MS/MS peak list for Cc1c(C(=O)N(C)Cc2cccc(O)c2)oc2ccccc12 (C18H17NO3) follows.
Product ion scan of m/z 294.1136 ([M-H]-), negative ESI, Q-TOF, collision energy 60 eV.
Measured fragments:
93.0345 12 C6H5O-
103.0558 100 C8H7-
105.0341 2 C7H5O-
106.0422 7 C7H6O-
107.0500 46 C7H7O-
118.0299 22 C7H4NO-
131.0500 67 C9H7O-
134.0607 4 C8H8NO-
146.0621 3 C9H8NO-
162.0581 2
CCS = 178.1
